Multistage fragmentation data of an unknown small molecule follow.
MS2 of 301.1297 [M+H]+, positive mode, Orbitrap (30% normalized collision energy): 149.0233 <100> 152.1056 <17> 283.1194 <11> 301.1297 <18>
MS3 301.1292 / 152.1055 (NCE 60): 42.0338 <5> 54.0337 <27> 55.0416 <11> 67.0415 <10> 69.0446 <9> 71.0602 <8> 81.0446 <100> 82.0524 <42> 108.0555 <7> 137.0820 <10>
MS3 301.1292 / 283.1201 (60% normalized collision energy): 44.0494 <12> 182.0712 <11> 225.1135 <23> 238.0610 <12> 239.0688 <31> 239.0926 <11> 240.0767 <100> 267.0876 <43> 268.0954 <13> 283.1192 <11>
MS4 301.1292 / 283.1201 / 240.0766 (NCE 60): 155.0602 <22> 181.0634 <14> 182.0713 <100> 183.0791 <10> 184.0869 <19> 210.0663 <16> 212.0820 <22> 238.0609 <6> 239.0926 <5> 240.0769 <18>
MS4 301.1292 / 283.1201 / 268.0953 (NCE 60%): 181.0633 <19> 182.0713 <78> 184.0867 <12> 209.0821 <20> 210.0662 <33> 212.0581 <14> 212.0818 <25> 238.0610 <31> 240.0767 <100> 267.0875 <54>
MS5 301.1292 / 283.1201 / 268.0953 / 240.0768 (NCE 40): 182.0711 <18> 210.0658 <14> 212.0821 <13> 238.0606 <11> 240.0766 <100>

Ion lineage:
C15H17N4O3+, minus C8H5O3 gives C7H12N4+
C15H17N4O3+, minus H2O gives C15H15N4O2+, minus C2H5N gives C13H10N3O2+
C15H17N4O3+, minus H2O gives C15H15N4O2+, minus CH3 gives C14H12N4O2+, minus CH2N gives C13H10N3O2+
formula	C15H16N4O3
smiles	CN(C)c1nccc(CNC(=O)c2ccc3c(c2)OCO3)n1
